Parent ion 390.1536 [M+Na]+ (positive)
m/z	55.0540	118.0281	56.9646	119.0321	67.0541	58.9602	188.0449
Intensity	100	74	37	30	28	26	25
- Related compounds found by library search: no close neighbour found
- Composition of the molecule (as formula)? C19H21N5O3
- Note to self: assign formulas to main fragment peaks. 67.0541 C5H7+, 55.0540 C4H7+
- Structural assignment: CC1CCCCCN1C(=O)c1cc(-c2ccco2)n2cnc(C(N)=O)c2n1
- Instrument: Orbitrap ID-X
- Energy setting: 60% (normalized)
